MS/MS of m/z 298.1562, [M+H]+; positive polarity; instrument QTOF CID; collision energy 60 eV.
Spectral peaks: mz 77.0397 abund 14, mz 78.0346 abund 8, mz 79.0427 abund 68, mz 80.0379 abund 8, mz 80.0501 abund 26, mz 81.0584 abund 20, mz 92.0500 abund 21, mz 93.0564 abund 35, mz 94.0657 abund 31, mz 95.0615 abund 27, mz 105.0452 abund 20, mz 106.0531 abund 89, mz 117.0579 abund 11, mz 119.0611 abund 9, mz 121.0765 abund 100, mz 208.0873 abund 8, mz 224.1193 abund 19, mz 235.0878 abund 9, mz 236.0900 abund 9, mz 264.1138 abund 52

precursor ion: C17H20N3O2+
formula: C17H19N3O2
rdbe: 10
groups: amide; phenol; aniline nitrogen; benzene ring; pyridine
smiles: CN(C)c1ccnc(C(=O)N2CCCc3cccc(O)c32)c1
